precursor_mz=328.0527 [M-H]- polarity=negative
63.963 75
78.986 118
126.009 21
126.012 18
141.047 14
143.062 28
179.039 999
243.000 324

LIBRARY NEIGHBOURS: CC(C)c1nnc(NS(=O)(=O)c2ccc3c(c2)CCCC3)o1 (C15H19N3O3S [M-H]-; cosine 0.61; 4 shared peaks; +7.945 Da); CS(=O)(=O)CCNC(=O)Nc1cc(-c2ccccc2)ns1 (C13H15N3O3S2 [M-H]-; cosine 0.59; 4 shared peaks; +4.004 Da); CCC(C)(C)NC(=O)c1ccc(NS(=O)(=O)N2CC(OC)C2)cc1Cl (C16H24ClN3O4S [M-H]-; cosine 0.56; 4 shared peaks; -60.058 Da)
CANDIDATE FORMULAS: C13H16ClN3O3S (-0.3 ppm), C8H13F2N5O5S (-1.7 ppm), C9H17FN3O5PS (-3.3 ppm); 82 CHNOPSFCl formulas within 10 ppm
FORMULA: C13H16ClN3O3S
RDBE: 7
SMILES: CC(C)NC(=O)CS(=O)(=O)Cc1cn2cc(Cl)ccc2n1
INSTRUMENT: Bruker timsTOF Pro 2
COLLISION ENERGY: stepped 20/40/60 eV
CCS: 173.6
